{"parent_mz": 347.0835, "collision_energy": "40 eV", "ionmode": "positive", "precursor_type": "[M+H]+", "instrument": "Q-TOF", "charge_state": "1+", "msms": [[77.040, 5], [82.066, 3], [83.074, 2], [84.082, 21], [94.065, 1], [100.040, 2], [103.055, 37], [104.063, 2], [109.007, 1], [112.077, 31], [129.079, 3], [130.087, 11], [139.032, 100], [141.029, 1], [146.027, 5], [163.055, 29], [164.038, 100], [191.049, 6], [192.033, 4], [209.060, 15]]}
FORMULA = C14H19ClN2O4S
NAME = 1-{[(1R)-1-(3-chlorophenyl)ethyl]sulfamoyl}piperidine-4-carboxylic acid
SMILES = CC(NS(=O)(=O)N1CCC(C(=O)O)CC1)c1cccc(Cl)c1
